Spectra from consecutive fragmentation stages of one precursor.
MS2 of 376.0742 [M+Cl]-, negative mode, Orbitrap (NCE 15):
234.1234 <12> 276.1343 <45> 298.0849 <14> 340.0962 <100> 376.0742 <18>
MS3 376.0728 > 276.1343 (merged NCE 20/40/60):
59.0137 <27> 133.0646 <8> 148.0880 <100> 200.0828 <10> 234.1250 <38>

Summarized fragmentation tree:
C14H19ClN3O5S- -(ClHO2S)-> C14H18N3O3-
1. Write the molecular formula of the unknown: C14H19N3O5S
2. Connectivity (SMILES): CC(=O)OC(C)(C)C(=O)Nc1ccc2c(c1)N(C)S(=O)(=O)N2C
